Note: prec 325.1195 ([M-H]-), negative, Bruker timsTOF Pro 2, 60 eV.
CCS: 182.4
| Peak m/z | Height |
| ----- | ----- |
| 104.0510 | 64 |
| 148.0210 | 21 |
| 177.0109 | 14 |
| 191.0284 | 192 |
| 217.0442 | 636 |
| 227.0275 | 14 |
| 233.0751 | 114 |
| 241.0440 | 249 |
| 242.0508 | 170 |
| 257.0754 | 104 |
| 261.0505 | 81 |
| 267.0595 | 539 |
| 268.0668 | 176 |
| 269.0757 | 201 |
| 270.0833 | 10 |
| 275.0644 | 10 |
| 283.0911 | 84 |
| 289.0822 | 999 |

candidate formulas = C16H20F2N2OS (+1.0 ppm), C12H19N6O3P (+3.5 ppm), C13H18F4N2O3 (+4.4 ppm); 58 CHNOPSFCl formulas within 10 ppm
formula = C16H20F2N2OS
groups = thiophene; pyrimidine
smiles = CC(C)(C)c1cc2c(=O)[nH]c(C3CCCC(F)(F)C3)nc2s1
